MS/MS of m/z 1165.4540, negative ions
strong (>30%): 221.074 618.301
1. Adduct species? [M+Cl]-
2. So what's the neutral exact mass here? 1130.4830
3. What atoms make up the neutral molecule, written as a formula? C57H70N12O9S2
4. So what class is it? Organic acids and derivatives > Carboxylic acids and derivatives > Amino acids, peptides, and analogues
5. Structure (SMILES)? CC(C)C1NC(=O)C(CCCCN)NC(=O)C(Cc2c[nH]c3ccccc23)NC(=O)C(Cc2ccc(O)cc2)NC(=O)C(NC(=O)C(N)Cc2ccccc2)CSSCC(C(=O)NC(Cc2c[nH]c3ccccc23)C(N)=O)NC1=O
6. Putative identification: Vapreotide
7. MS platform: Orbitrap ID-X
8. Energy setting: 30% (normalized)
